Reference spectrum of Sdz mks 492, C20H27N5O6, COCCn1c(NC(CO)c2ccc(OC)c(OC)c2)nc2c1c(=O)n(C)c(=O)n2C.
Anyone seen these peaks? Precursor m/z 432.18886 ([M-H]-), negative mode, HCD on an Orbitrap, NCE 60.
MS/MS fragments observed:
- above 30% of base peak: 179.05728
- 5-30%: 340.10452; 313.08756; 194.06798; 193.06024; 164.03378; 148.04024; 133.01662
